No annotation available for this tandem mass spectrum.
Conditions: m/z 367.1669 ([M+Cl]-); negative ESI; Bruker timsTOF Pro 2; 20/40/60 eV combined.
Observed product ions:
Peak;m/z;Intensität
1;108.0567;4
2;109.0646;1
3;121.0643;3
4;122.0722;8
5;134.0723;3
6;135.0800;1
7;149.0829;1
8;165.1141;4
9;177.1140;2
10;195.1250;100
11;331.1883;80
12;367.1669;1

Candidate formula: C16H24N6O2. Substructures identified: amide; pyrazole. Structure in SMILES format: Cc1n[nH]c(C2CCOC2CN(C)C(=O)Cc2c(C)n[nH]c2C)n1.
